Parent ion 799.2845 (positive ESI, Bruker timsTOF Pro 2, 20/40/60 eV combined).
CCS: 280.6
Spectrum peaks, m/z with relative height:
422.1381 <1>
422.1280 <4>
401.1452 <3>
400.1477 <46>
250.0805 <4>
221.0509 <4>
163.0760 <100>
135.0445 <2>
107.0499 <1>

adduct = [2M+H]+
formula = C21H19F2N3O3
rdbe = 13
groups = amide; benzene ring; pyrazole; aryl fluoride
smiles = Cc1cc(C(=O)NCc2ccc3c(c2)OCCCO3)nn1-c1c(F)cccc1F
